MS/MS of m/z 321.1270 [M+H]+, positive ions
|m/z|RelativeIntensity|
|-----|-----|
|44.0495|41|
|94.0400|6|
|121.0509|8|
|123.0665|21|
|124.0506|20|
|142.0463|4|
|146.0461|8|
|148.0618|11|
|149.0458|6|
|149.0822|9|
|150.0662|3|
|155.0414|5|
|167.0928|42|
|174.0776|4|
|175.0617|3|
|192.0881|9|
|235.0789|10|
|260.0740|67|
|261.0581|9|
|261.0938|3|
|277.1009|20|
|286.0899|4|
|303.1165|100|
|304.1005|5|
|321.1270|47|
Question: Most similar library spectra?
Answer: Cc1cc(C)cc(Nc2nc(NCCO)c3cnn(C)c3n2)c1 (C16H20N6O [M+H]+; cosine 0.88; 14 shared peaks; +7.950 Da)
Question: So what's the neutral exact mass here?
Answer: 320.1197
Question: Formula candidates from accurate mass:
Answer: C14H14F2N6O (0.0 ppm), C11H23F2O6P (-1.0 ppm), C15H25ClO3S (-4.9 ppm); 30 CHNOPSFCl formulas within 5 ppm
Question: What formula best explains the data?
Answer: C14H14F2N6O
Question: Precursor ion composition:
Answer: C14H15F2N6O+
Question: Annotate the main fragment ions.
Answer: 303.1165 C14H13F2N6+, 260.0740 C12H8F2N5+, 44.0495 C2H6N+
Question: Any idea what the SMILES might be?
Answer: Cn1ncc2c(NCCO)nc(Nc3ccc(F)c(F)c3)nc21
Question: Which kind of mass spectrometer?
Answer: Orbitrap ID-X
Question: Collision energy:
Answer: NCE 45
